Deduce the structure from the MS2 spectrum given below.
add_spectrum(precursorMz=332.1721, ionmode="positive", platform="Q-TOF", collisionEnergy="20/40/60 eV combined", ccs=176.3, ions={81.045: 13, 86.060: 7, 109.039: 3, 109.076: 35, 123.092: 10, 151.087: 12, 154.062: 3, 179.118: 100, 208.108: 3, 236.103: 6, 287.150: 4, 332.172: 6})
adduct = [M+H]+
neutral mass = 331.1644
precursor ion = C16H22N5O3+
fragments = 179.118 C10H15N2O+; 109.076 C6H9N2+; 81.045 C4H5N2+
formula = C16H21N5O3
name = N-[(2R,3S)-2-(1-ethyl-1H-pyrazol-4-yl)oxan-3-yl]-2-hydroxy-6-methylpyrimidine-4-carboxamide
smiles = CCn1cc(C2OCCCC2NC(=O)c2cc(C)nc(O)n2)cn1
